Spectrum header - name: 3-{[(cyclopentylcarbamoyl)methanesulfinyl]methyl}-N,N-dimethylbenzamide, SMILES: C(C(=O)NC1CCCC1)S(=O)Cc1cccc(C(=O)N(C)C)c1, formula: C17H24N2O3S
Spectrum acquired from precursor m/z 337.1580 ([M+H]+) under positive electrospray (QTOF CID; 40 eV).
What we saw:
72.0445|0.09, 90.0466|0.09, 91.0545|0.17, 118.0416|0.38, 119.0494|0.66, 149.0059|0.06, 162.0918|0.05, 163.0996|1.00
Ion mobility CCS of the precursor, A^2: 174.7
